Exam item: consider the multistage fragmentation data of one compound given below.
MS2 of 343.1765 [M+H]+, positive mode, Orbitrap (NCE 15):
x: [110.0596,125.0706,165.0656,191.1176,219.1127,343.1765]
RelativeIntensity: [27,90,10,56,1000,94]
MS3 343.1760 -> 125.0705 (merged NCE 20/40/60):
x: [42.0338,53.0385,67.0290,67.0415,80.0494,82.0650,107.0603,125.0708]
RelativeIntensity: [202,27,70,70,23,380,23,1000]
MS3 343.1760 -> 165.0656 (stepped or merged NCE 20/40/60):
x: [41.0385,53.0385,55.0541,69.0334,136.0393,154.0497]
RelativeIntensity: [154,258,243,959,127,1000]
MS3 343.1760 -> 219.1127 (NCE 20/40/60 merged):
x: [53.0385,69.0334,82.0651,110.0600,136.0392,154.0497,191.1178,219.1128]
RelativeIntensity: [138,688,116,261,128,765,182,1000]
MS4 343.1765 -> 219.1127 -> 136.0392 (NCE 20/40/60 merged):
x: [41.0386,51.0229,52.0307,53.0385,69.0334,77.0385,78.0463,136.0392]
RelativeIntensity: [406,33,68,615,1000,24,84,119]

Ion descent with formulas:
C18H23N4O3+ -(C12H14N2O2)-> C6H9N2O+
C18H23N4O3+ -(C10H14N2O)-> C8H9N2O2+
C18H23N4O3+ -(C6H8N2O)-> C12H15N2O2+ -(C5H9N)-> C7H6NO2+
Q: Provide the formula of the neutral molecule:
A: C18H22N4O3
Q: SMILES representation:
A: Cc1cc(C)nc(OC2CCCN(C(=O)c3cc(C4CC4)on3)C2)n1
